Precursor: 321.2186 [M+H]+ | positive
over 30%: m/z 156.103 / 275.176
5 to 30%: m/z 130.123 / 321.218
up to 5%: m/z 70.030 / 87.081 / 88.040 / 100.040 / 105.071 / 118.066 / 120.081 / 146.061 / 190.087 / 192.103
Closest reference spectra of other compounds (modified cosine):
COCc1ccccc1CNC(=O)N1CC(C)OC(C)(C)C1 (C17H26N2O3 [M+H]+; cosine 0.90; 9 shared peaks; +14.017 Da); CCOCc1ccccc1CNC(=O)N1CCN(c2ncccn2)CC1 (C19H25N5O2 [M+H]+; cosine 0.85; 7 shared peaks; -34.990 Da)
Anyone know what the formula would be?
C18H28N2O3
Proposed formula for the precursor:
C18H29N2O3+
Canonical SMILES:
CCOCc1ccccc1CNC(=O)N1CCOC(C)(CC)C1
MS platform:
Bruker timsTOF Pro 2
Energy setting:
20 eV
